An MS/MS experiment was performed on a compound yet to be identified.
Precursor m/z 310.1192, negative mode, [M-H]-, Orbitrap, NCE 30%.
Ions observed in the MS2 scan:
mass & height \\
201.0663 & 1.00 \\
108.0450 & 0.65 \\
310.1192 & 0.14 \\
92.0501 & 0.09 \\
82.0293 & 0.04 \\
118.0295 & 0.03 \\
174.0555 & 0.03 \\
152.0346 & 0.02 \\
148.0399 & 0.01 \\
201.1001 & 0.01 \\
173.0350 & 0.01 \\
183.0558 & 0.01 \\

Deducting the [M-H]- adduct from the precursor gives 310.1192 + 1.0073 = 311.1265 Da.
Considering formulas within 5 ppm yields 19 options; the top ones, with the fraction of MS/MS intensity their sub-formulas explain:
C12H18ClN7O +1.1 ppm, 99%
C17H17N3O3 -1.7 ppm, 99%
C11H18N7O2P +1.7 ppm, 98%
C10H14FN9O2 +3.3 ppm, 98%
C10H17N9OS -3.9 ppm, 97%
Tie-break: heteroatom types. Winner C17H17N3O3 (-1.7 ppm, RDBE 11); runner-up C12H18ClN7O needs more element kinds.
Observed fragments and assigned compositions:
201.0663 C11H9N2O2-, loss of C6H7NO
108.0450 C6H6NO-, loss of C11H10N2O2
92.0501 C6H6N-, loss of C11H10N2O3
82.0293 C4H4NO-, loss of C13H12N2O2
Likely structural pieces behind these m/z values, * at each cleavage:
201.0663 *C(=O)Nc1ccc(C(=O)NC2CC2)cc1
108.0450 *c1cccc(=O)n1C
92.0501 *Nc1ccc(*)cc1
82.0293 *C(=O)NC1CC1
Output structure Cn1c(C(=O)Nc2ccc(C(=O)NC3CC3)cc2)cccc1=O, formula C17H17N3O3.
